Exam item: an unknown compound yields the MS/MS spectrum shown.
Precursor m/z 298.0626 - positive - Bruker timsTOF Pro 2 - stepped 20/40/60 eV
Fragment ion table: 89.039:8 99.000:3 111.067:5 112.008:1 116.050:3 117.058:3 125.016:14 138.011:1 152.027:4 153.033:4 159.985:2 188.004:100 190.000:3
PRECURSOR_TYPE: [M+H]+. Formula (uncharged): C12H13Cl2N5. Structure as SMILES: Cc1cc(Cl)c(NCc2nnnn2C2CC2)cc1Cl. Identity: 2,5-dichloro-N-[(1-cyclopropyl-1H-1,2,3,4-tetrazol-5-yl)methyl]-4-methylaniline.
